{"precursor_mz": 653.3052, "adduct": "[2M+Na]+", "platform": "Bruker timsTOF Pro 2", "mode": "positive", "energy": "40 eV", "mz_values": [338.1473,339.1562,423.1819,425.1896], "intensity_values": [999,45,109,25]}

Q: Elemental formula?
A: C17H21N3O3
Q: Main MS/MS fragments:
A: 338.1473 C17H21N3NaO3+
